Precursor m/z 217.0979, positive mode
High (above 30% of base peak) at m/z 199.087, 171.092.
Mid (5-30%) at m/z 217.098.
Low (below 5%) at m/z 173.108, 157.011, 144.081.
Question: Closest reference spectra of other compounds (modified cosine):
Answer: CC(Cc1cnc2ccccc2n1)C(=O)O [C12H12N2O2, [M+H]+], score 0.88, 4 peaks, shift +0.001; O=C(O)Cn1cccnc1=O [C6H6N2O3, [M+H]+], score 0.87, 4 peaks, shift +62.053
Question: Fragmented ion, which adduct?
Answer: [M+H]+
Question: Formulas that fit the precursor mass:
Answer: C7H15F3N2S (-0.8 ppm), C12H12N2O2 (+3.5 ppm), C10H17O3P (-4.2 ppm); 4 CHNOPSFCl formulas within 5 ppm
Question: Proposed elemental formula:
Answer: C12H12N2O2
Question: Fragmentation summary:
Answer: 199.087 C12H11N2O+, 171.092 C11H11N2+
Question: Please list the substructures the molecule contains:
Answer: carboxylic acid, benzene ring, pyrazole
Question: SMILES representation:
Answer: Cn1nc(C2CC2C(=O)O)c2ccccc21
Question: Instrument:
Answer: Orbitrap ID-X
Question: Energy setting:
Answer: 20% (normalized)
